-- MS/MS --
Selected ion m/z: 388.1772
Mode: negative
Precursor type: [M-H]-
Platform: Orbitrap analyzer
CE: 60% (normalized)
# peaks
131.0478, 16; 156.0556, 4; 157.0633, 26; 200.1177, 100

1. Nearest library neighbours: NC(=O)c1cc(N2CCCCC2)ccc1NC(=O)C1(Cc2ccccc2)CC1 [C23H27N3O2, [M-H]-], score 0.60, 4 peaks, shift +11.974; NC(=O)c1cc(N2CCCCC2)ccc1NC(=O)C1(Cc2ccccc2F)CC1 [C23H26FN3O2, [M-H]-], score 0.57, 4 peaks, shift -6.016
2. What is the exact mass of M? 389.1852
3. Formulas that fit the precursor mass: C22H23N5O2 (-1.8 ppm), C19H29F2NO3S (+2.2 ppm), C17H26F3N5S (-4.2 ppm), C20H22F3N5 (+4.5 ppm), C13H32ClN5O4S (-4.8 ppm); 41 CHNOPSFCl formulas within 5 ppm
4. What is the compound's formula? C22H23N5O2
5. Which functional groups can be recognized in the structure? carboxylic acid; aniline nitrogen; benzene ring; piperidine; pyrimidine
6. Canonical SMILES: O=C(O)c1ccccc1Nc1ccnc(Nc2ccc(N3CCCCC3)cc2)n1
